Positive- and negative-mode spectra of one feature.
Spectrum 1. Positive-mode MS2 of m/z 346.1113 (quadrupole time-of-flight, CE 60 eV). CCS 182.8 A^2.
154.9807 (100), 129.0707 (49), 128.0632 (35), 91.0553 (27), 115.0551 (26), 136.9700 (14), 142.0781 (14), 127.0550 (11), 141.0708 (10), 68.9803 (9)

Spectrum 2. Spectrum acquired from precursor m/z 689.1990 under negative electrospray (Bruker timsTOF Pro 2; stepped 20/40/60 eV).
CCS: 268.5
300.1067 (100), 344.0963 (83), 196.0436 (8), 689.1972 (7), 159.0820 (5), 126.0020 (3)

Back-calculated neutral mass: 345.1040 from 346.1113 as [M+H]+; 345.1031 from 689.1990 as [2M-H]-.
formula: C18H19NO4S
fragments: from the [M+H]+ precursor, 154.9807 C6H3O3S+; 129.0707 C10H9+; 128.0632 C10H8+; 115.0551 C9H7+; 91.0553 C7H7+
smiles: c1ccc(C2CCC2(CO)CNC(=O)c2cc(C(=O)O)cs2)cc1
